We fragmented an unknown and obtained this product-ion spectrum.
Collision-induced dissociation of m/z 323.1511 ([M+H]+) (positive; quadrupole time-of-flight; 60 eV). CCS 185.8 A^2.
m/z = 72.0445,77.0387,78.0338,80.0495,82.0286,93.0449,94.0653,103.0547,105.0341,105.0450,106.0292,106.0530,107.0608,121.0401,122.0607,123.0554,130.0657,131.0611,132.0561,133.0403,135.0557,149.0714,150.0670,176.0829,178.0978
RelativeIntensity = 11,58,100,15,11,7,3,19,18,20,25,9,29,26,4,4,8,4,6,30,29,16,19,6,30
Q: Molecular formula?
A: C18H18N4O2
Q: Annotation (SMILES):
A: c1cccc(-c2cc(CNc3ccc(C(=O)NCC)cn3)no2)c1
